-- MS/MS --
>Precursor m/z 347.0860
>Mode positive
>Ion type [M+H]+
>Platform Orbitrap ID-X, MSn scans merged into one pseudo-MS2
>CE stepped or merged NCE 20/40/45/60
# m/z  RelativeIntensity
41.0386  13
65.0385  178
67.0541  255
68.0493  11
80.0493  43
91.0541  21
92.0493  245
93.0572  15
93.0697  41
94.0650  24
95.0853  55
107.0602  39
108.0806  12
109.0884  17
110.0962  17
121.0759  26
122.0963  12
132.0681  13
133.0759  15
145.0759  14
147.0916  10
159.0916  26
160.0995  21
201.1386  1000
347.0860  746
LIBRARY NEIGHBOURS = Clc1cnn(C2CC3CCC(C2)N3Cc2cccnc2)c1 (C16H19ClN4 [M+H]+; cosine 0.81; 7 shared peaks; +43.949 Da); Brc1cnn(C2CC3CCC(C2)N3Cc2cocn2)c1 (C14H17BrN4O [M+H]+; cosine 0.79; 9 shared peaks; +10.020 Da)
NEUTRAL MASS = 346.0793
FORMULA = C16H19BrN4
SMILES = Brc1cnn(C2CC3CCC(C2)N3Cc2ccncc2)c1
